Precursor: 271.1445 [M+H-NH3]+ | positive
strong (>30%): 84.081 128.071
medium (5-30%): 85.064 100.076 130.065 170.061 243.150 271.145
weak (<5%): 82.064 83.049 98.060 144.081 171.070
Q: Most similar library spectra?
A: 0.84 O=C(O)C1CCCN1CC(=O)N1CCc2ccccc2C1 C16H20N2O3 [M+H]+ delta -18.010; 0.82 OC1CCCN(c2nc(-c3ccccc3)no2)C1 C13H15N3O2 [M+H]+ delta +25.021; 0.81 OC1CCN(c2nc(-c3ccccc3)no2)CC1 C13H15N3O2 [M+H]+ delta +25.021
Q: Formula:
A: C16H21N3O2
Q: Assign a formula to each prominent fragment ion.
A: 128.071 C6H10NO2+, 100.076 C5H10NO+, 84.081 C5H10N+
Q: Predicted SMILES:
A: c1ccc2c(CC(N)C(=O)N3CCCC(O)C3)c[nH]c2c1
Q: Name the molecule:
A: (2R)-2-amino-1-(3-hydroxypiperidin-1-yl)-3-(1H-indol-3-yl)propan-1-one
Q: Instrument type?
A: Bruker timsTOF Pro 2
Q: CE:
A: 20 eV
Q: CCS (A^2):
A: 161.6
